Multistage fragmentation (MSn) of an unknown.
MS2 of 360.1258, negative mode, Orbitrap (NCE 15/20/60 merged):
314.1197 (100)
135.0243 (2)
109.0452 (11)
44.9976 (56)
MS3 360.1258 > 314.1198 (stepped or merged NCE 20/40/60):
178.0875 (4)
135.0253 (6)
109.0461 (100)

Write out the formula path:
C19H19FNO5- -(CH2O2)-> C18H17FNO3-
Adduct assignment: [M+HCOO]-. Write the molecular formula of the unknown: C18H18FNO3. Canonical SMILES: O=C(Cc1ccc(F)cc1)Nc1cccc(C2OCCCO2)c1.
